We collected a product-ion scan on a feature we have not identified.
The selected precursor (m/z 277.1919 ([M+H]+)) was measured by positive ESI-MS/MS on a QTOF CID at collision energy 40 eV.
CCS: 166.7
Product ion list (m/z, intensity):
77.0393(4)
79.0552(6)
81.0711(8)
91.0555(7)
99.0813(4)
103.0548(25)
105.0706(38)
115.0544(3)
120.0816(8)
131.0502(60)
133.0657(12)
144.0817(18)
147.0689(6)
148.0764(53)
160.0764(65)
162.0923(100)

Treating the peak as [M+H]+ leaves a neutral of 277.1919 - 1.0073 = 276.1846 Da.
At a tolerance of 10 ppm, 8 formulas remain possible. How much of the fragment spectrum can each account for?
C13H25FN2O3 -1.1 ppm, 3%
C16H24N2O2 +3.1 ppm, 96%
C11H25ClN6 +6.2 ppm, 43%
C9H21FN8O +8.6 ppm, 50%
Preferred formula C16H24N2O2 -- +3.1 ppm, RDBE 6, strongest fragment support.
With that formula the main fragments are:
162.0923 C10H12NO+, loss of C6H13NO
160.0764 C10H10NO+, loss of C6H15NO
148.0764 C9H10NO+, loss of C7H15NO
144.0817 C10H10N+, loss of C6H15NO2
131.0502 C9H7O+, loss of C7H18N2O
105.0706 C8H9+, loss of C8H16N2O2
103.0548 C8H7+, loss of C8H18N2O2
Which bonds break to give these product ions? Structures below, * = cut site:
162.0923 *CCc1cccc(C(=O)NC)c1
160.0764 *CCc1cccc(C(=O)NC)c1
148.0764 *Cc1cccc(C(=O)NC)c1
131.0502 *CCc1cccc(C(*)=O)c1
Annotation: CNC(=O)c1cccc(CCNC2CCOCC2C)c1, C16H24N2O2
